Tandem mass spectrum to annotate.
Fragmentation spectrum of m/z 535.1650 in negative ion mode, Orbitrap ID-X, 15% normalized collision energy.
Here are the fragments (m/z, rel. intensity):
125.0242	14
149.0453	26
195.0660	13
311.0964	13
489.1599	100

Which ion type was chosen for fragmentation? [M+HCOO]-. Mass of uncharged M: 490.1686. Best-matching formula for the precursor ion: C22H31O15-. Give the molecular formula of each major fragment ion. 489.1599 C21H29O13-, 311.0964 C11H19O10-, 195.0660 C10H11O4-, 149.0453 C5H9O5-, 125.0242 C6H5O3-. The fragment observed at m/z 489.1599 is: C21H29O13-. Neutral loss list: CH2O2 (formic acid from the adduct) to 489.1599. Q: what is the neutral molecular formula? C21H30O13. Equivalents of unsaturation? 7. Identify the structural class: Carbohydrates and carbohydrate conjugates. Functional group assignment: lactone, alcohol, glycoside. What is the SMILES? C1(O)(CO)COC(OCC2OC(OC3OC=C4C(=O)OCCC4C3C=C)C(O)C(O)C2O)C1O. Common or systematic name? 6'-O-beta-D-Apiofuranosylsweroside.
